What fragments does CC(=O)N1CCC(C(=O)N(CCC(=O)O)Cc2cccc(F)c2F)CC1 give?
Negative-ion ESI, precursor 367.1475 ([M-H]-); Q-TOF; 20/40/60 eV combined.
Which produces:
big peaks: [149.0287,295.1253,367.1458]
mid-size peaks: [113.0209,214.0690,233.1070,253.1118,275.1208]
CCS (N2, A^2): 195.8
